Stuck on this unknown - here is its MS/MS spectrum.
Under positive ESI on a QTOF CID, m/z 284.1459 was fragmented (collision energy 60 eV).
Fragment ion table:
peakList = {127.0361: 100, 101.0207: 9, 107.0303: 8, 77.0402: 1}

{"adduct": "[M+H]+", "formula": "C15H19F2NO2", "smiles": "CCCC(NC(=O)C1CCOC1)c1ccc(F)cc1F"}
